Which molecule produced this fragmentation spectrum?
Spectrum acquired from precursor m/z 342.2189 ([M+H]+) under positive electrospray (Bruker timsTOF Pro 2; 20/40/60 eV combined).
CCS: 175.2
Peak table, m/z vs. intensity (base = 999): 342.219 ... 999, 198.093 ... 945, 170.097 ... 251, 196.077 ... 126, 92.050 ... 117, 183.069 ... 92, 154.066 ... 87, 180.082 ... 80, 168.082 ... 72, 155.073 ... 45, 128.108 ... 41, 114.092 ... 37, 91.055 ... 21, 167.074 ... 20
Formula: C20H27N3O2
Smiles: CCN1CCOC(CNCc2cccc(OCc3ccccn3)c2)C1
Name: [(4-ethylmorpholin-2-yl)methyl]({3-[(pyridin-2-yl)methoxy]phenyl}methyl)amine
